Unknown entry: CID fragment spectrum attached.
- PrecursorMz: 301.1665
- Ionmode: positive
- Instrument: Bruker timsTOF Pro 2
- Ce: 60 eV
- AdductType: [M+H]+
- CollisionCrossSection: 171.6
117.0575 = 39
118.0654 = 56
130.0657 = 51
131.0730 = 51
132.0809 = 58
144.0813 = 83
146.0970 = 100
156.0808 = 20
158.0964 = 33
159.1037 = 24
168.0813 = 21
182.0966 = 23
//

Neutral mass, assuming [M+H]+: 301.1665 - 1.0073 = 300.1592 Da.
Q: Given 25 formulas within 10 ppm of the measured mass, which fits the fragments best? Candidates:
C16H20N4O2 +2.0 ppm, 100%
C9H17FN10O +7.1 ppm, 100%
C13H24N4O2S -9.2 ppm, 66%
Parsimony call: C16H20N4O2 (+2.0 ppm, RDBE 9) beats C9H17FN10O, which covers the fragments equally but needs more heteroatom kinds.
Fragment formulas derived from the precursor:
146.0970 C10H12N+, loss of C6H9N3O2
144.0813 C10H10N+, loss of C6H11N3O2
132.0809 C9H10N+, loss of C7H11N3O2
131.0730 C9H9N+, loss of C7H12N3O2
130.0657 C9H8N+, loss of C7H13N3O2
118.0654 C8H8N+, loss of C8H13N3O2
117.0575 C8H7N+, loss of C8H14N3O2
Fragments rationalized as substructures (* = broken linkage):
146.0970 *C1CCCN(*)c2ccccc21
144.0813 *C1CCCN(*)c2ccccc21
Correct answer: CC1CCCN(Cc2cn(CC(=O)O)nn2)c2ccccc21 with formula C16H20N4O2
